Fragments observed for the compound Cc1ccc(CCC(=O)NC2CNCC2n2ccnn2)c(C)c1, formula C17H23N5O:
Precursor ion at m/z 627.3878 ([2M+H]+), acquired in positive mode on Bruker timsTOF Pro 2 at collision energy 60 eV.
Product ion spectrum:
peak|Peak m/z|RA
1|68.050|12
2|85.077|24
3|111.066|13
4|119.086|37
5|126.104|29
6|137.083|20
7|154.109|100
8|314.198|45
